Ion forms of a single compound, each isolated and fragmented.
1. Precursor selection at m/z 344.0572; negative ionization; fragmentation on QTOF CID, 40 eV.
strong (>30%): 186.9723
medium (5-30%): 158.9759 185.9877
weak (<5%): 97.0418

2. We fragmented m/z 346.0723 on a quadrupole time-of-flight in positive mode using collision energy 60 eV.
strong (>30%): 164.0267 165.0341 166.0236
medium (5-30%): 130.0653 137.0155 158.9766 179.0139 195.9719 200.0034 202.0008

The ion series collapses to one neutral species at 345.0645 from 344.0572 as [M-H]-, 345.0650 from 346.0723 as [M+H]+.
Determine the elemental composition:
C14H17Cl2N3O3
Write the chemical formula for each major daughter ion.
from the [M+H]+ precursor, 200.0034 C9H8Cl2N+, 195.9719 C9H4Cl2N+, 164.0267 C9H7ClN+, 158.9766 C7H5Cl2+, 137.0155 C8H6Cl+
Which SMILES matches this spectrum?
CC(C(=O)NC(N)=O)N1CCOC(c2ccc(Cl)c(Cl)c2)C1
Putative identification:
{2-[2-(3,4-dichlorophenyl)morpholin-4-yl]propanoyl}urea
